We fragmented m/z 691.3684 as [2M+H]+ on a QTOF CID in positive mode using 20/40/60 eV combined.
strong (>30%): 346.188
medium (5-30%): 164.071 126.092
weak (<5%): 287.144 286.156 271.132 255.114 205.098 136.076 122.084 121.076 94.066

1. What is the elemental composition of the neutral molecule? C17H23N5O3
2. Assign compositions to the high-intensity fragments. 346.188 C17H24N5O3+, 164.071 C9H10NO2+
3. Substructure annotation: amide; methoxy; pyridine; pyrrolidine
4. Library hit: 4-[(3S,4S)-3-methoxy-4-(1-methyl-1H-1,2,3-triazol-4-yl)pyrrolidine-1-carbonyl]-6-(propan-2-yl)pyridin-2-ol
5. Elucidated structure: COC1CN(C(=O)c2cc(O)nc(C(C)C)c2)CC1c1cn(C)nn1
